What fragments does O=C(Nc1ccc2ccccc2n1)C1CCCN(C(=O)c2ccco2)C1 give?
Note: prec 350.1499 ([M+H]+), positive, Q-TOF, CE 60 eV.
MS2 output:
Large at m/z 95.013.
Medium at m/z 145.076, 128.050.
Small at m/z 157.077, 94.066, 67.055.
CCS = 181.1
